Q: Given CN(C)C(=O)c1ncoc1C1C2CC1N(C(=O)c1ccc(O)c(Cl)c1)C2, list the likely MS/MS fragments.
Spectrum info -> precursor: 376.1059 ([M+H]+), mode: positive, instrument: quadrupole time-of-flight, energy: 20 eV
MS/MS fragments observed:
BEGIN PEAKS
154.9903 Th, 212
165.1034 Th, 22
177.0669 Th, 44
179.0822 Th, 124
222.1241 Th, 1000
376.1060 Th, 181
END PEAKS
Ion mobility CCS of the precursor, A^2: 183.0
